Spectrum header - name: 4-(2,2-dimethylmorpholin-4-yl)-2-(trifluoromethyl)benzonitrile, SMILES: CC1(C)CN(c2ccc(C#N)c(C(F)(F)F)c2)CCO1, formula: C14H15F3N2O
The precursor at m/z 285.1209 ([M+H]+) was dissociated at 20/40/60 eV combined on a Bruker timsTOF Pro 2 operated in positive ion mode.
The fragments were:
HIGH [>30%]:
285.123 [C14H16F3N2O+]
MID [5-30%]:
139.024 / 152.032 / 179.043 / 241.096 [C12H12F3N2+]
LOW [<5%]:
125.021 / 151.024 / 170.022 [C8H3F3N+] / 197.033 [C9H4F3N2+] / 199.049 [C9H6F3N2+] / 225.065 [C11H8F3N2+] / 240.088 [C12H11F3N2+] / 265.115 [C14H15F2N2O+] / 267.111 [C14H14F3N2+]
